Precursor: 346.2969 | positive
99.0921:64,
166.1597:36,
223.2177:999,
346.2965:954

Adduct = [M+H]+
Candidate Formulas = C20H35N5 (+1.1 ppm), C19H40ClN3 (-4.2 ppm), C17H39N5S (-8.7 ppm); 6 CHNOPSFCl formulas within 10 ppm
Formula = C20H35N5
Fragments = 223.2177 C14H27N2+, 166.1597 C11H20N+, 99.0921 C5H11N2+
Smiles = CC(C)C1CCC(N2CCN(Cc3nnc4n3CCCC4)CC2)CC1
Instrument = Bruker timsTOF Pro 2
Collision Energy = 20/40/60 eV combined
Ccs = 187.9
